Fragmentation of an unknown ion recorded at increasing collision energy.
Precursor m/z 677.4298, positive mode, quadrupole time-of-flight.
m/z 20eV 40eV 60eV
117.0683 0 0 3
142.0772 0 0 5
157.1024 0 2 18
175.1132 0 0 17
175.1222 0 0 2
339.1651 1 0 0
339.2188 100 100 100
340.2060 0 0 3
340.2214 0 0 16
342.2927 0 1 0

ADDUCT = [2M+H]+
FRAGMENTS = 339.2188 C20H27N4O+, 175.1132 C12H15O+, 157.1024 C12H13+
FORMULA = C20H26N4O
SMILES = N1(C(=O)c2ccccc2C(C)(C)CC)CCn2c(nnc2C2CC2)C1
NAME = 3-cyclopropyl-7-[2-(2-methylbutan-2-yl)benzoyl]-5H,6H,7H,8H-[1,2,4]triazolo[4,3-a]pyrazine
